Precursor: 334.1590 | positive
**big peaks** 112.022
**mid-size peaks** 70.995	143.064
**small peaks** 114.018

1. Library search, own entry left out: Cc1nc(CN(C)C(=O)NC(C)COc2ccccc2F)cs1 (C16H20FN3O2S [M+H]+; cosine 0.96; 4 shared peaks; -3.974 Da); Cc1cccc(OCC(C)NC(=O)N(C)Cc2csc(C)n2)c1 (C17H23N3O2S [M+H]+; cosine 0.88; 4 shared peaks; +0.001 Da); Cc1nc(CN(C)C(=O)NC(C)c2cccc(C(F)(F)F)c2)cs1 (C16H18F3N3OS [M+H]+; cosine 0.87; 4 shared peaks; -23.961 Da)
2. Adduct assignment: [M+H]+
3. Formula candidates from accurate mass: C17H23N3O2S (+1.9 ppm), C9H19F4N7O2 (-5.7 ppm), C19H21F2NO2 (-6.9 ppm); 47 CHNOPSFCl formulas within 10 ppm
4. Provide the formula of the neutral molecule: C17H23N3O2S
5. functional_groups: urea, benzene ring, thiazole
6. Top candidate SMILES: Cc1nc(CN(C)C(=O)NC(C)COc2ccccc2C)cs1
7. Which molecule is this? 3-methyl-3-[(2-methyl-1,3-thiazol-4-yl)methyl]-1-[1-(2-methylphenoxy)propan-2-yl]urea
8. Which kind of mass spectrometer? Bruker timsTOF Pro 2
9. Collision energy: 40 eV
10. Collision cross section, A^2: 177.0
